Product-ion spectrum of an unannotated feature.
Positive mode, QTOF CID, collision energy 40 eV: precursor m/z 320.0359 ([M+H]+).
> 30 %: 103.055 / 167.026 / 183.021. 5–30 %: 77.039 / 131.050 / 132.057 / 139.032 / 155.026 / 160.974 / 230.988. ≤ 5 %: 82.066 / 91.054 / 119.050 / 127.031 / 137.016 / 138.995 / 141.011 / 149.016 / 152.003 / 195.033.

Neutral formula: C12H14ClNO5S
Which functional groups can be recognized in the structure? carboxylic acid, sulfonamide, benzene ring, aryl chloride
Give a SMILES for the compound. CC1Cc2cc(S(=O)(=O)N(C)CC(=O)O)cc(Cl)c2O1
Common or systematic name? 2-(N-methyl-7-chloro-2-methyl-2,3-dihydro-1-benzofuran-5-sulfonamido)acetic acid
